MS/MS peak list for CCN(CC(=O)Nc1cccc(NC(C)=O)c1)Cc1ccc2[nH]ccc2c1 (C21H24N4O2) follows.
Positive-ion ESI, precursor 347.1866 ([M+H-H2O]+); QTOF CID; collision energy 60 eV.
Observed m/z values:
77.0394 12
78.0343 3
104.0501 21
123.0558 32
132.0447 100
CCS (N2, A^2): 182.7
